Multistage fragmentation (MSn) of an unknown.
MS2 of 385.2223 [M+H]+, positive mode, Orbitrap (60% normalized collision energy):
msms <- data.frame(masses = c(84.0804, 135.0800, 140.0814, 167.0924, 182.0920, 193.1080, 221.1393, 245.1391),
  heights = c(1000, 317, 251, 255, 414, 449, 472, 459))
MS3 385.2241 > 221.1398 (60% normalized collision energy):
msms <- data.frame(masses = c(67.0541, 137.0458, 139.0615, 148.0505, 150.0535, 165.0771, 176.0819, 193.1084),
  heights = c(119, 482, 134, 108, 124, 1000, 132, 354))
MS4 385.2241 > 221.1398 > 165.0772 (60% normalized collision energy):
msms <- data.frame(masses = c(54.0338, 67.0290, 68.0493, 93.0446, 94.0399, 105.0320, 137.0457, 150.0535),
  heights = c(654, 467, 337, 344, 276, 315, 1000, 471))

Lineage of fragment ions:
C21H29N4O3+ -(C10H12O2)-> C11H17N4O+ -(C4H8)-> C7H9N4O+
FORMULA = C21H28N4O3
SMILES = C1CCCCN1c1c(NC(=O)COc2ccc(CC)cc2)cnn(CC)c1=O
NAME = N-[1-ETHYL-6-OXO-5-(PIPERIDIN-1-YL)-1,6-DIHYDROPYRIDAZIN-4-YL]-2-(4-ETHYLPHENOXY)ACETAMIDE
